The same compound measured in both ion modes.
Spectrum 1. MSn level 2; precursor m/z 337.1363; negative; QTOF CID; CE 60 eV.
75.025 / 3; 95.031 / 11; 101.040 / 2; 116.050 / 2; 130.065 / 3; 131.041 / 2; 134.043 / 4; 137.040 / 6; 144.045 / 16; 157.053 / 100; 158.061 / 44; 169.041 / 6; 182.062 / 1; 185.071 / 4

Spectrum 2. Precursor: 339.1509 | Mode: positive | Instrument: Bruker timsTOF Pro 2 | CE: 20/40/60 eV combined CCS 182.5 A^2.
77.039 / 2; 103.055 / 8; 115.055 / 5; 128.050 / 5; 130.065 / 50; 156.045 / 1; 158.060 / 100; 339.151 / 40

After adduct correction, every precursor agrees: 338.1436 from 337.1363 as [M-H]-, 338.1436 from 339.1509 as [M+H]+.
formula	C20H19FN2O2
fragments	from the [M+H]+ precursor, 158.060 C10H8NO+, 130.065 C9H8N+, 128.050 C9H6N+, 115.055 C9H7+, 103.055 C8H7+
smiles	O=c1[nH]c2ccccc2cc1CN1CCOC(c2cccc(F)c2)C1
name	3-{[2-(3-fluorophenyl)morpholin-4-yl]methyl}-1,2-dihydroquinolin-2-one
